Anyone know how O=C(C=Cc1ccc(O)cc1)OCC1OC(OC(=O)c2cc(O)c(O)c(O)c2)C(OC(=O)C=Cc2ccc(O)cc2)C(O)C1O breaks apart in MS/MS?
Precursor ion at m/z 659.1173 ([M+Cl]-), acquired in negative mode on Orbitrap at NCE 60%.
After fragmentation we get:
Peak m/z  norm. int.  Annotation
117.0345  0.19  C8H5O-
119.0501  0.24  C8H7O-
125.0243  0.55  C6H5O3-
145.0294  0.87  C9H5O2-
163.0400  0.13  C9H7O3-
169.0142  1.00  C7H5O5-
211.0247  0.22  C9H7O6-
313.0562  0.13  C13H13O9-
